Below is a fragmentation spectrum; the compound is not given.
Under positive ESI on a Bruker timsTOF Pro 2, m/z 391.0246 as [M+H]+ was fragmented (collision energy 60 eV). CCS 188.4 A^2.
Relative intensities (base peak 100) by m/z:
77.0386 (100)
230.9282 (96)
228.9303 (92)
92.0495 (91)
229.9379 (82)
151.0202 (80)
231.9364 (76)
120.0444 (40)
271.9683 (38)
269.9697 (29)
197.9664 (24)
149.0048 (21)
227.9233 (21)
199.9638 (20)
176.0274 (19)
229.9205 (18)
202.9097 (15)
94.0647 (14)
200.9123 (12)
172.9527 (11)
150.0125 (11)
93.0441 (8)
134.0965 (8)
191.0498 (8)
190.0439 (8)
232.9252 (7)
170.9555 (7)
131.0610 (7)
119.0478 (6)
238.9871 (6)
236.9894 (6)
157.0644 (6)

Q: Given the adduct [M+H]+, what is the neutral mass? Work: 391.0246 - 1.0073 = 390.0173 Da.
Elemental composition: C16H15BrN4OS, +6.0 ppm, RDBE 11.
Fragment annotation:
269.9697 C9H9BrN3S+, loss of C7H7NO
229.9379 C6H5BrN3S+, loss of C10H11NO
197.9664 C6H5BrN3+, loss of C10H11NOS
151.0202 C8H7OS+, loss of C8H9BrN4
120.0444 C7H6NO+, loss of C9H10BrN3S
92.0495 C6H6N+, loss of C10H10BrN3OS
77.0386 C6H5+, loss of C10H11BrN4OS; phenyl
Portions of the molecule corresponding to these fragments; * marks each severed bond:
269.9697 *C(CC)Sc1nc2cc(Br)cnc2[nH]1
229.9379 *Sc1nc2cc(Br)cnc2[nH]1
197.9664 *c1nc2cc(Br)cnc2[nH]1
120.0444 *C(=O)Nc1ccccc1
So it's CCC(Sc1nc2cc(Br)cnc2[nH]1)C(=O)Nc1ccccc1, which fits C16H15BrN4OS.
Stereo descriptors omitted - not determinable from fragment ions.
